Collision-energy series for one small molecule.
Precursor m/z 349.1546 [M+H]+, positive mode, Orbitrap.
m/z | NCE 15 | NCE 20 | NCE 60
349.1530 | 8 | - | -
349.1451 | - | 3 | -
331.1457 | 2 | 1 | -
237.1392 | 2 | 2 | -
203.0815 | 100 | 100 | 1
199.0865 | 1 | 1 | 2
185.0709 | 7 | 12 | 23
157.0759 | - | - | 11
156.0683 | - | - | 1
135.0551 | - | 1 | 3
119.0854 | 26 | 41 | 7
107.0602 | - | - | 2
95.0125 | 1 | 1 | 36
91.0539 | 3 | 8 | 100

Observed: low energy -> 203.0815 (C11H11N2O2+) base peak; high energy -> 91.0539 (C7H7+) base peak.
- Fragment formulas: 203.0815 C11H11N2O2+, 185.0709 C11H9N2O+, 157.0759 C10H9N2+, 119.0854 C9H11+, 95.0125 C5H3O2+, 91.0539 C7H7+
- Suggest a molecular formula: C21H20N2O3
- Structure, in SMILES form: CCC(C(=O)Nc1ccccc1NC(=O)c1ccco1)c1ccccc1
- What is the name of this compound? N-{2-[(2-phenylbutanoyl)amino]phenyl}-2-furamide
